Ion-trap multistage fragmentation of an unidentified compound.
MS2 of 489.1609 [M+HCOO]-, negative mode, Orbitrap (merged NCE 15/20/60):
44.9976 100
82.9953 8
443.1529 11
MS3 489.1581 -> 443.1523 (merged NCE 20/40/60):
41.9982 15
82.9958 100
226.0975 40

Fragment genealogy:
C26H25N4O4S- -(CH2O2)-> C25H23N4O2S-
Question: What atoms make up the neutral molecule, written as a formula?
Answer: C25H24N4O2S
Question: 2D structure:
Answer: CCC(NC(=O)c1ccc2c(c1)nc1n2CCN(Cc2ccccc2)C1=O)c1cccs1
